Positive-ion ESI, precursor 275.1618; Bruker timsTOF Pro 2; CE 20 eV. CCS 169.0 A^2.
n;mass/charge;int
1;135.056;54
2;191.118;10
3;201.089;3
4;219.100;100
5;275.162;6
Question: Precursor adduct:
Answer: [M+H]+
Question: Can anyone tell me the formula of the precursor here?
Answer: C13H19N6O+
Question: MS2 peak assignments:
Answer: 219.100 C9H11N6O+, 201.089 C9H9N6+, 191.118 C11H15N2O+, 135.056 C7H7N2O+
Question: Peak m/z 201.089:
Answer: C9H9N6+
Question: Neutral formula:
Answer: C13H18N6O
Question: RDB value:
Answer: 8
Question: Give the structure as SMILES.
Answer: CC(C)(C)n1nc(C(=O)Nc2nnc[nH]2)cc1C1CC1
